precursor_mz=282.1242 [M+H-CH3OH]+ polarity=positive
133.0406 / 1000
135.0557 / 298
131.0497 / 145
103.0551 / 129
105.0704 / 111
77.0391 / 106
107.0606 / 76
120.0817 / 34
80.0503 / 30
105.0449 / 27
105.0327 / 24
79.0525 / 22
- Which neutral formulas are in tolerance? C10H25ClN5O2P (-1.0 ppm), C17H19N3O3 (+1.6 ppm), C14H20FN3O4 (-2.1 ppm); 35 CHNOPSFCl formulas within 10 ppm
- Formula: C17H19N3O3
- Determine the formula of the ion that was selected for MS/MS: C16H16N3O2+
- Motif-indicating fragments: 105.0327 = benzoyl, 77.0391 = phenyl
- Structure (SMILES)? COC(=O)c1cccc(CCNC(=O)c2n[nH]c3c2CCC3)c1
- Instrument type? Bruker timsTOF Pro 2
- Energy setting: 40 eV
- Collision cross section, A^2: 161.0
